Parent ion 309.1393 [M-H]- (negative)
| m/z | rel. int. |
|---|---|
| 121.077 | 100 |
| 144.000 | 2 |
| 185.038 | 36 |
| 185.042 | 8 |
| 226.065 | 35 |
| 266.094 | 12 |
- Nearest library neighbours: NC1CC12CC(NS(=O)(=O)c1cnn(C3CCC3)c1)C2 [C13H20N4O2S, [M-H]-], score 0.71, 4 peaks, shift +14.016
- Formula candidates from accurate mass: C14H22N4O2S (+0.7 ppm), C16H23ClN2O2 (+5.7 ppm), C12H21F3N4S (+8.6 ppm), C10H18N10S (+9.4 ppm); 28 CHNOPSFCl formulas within 10 ppm
- Elemental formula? C14H22N4O2S
- Top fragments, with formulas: 266.094 C12H16N3O2S-; 226.065 C9H12N3O2S-; 185.038 C7H9N2O2S-; 121.077 C7H9N2-
- Annotated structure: NC1CC(NS(=O)(=O)c2cnn(CC3CC3)c2)C12CCC2
- Instrument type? Bruker timsTOF Pro 2
- Collision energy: 40 eV
- CCS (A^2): 178.3
